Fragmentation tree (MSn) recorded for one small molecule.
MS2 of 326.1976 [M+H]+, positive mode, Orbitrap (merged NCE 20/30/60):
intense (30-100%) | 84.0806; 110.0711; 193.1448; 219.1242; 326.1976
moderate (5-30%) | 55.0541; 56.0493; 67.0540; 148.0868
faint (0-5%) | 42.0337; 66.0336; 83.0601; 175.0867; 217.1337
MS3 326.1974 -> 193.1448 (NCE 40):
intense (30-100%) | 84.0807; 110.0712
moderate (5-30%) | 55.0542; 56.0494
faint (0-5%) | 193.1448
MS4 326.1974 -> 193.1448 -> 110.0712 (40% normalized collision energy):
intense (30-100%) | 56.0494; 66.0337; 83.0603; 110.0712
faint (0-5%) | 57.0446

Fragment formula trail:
C18H24N5O+ -(C8H7NO)-> C10H17N4+ -(C5H9N)-> C5H8N3+
Q: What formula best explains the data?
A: C18H23N5O
Q: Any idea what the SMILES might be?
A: Cc1ccccc1NC(=O)N1CCC(N(C)c2ccncn2)CC1
